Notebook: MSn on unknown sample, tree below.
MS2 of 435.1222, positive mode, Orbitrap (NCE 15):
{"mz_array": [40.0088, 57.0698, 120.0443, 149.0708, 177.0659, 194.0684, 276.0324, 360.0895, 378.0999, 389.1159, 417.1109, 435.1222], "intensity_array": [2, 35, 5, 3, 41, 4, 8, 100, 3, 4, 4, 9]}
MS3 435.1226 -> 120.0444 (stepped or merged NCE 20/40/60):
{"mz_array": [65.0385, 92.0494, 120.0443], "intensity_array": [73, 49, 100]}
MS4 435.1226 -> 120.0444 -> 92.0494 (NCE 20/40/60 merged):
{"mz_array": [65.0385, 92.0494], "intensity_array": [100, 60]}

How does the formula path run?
C20H23N2O7S+ -(C13H17NO6S)-> C7H6NO+ -(CO)-> C6H6N+
Q: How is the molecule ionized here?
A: [M+H]+
Q: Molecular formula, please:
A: C20H22N2O7S
Q: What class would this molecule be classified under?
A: Benzenoids > Benzene and substituted derivatives > Benzoic acids and derivatives
Q: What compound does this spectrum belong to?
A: Sivelestat
Q: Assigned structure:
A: CC(C)(C)C(=O)Oc1ccc(S(=O)(=O)Nc2ccccc2C(=O)NCC(=O)O)cc1
